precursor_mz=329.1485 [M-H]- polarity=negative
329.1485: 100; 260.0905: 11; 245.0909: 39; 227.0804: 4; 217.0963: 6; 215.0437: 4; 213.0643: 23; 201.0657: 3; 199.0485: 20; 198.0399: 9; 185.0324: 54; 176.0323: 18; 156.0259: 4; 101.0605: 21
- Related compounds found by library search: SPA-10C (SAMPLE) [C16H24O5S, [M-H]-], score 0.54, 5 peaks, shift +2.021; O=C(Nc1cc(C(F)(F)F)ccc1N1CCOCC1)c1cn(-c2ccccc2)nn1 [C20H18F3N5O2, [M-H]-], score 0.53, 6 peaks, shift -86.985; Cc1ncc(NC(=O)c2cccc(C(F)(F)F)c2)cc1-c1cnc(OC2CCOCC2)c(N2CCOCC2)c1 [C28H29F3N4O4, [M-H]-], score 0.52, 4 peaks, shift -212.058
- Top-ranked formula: C16H21F3N2O2
- functional_groups: amide, aniline nitrogen, benzene ring, morpholine, trifluoromethyl
- Structure, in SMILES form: CC(C)CC(=O)Nc1cc(C(F)(F)F)ccc1N1CCOCC1
- What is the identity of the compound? 3-methyl-N-[2-morpholin-4-yl-5-(trifluoromethyl)phenyl]butanamide
- MS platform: Orbitrap ID-X
- Which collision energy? merged NCE 20/30/60
